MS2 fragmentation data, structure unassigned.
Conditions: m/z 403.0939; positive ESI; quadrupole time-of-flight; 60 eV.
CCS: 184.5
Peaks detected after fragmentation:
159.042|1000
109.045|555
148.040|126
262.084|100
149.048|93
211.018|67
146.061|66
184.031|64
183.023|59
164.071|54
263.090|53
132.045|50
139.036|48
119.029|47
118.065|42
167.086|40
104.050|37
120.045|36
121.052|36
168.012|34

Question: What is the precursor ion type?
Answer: [M+H]+
Question: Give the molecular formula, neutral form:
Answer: C17H17F3N2O4S
Question: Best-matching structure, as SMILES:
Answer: COC(=O)c1cc(S(N)(=O)=O)ccc1N(C)Cc1ccccc1C(F)(F)F
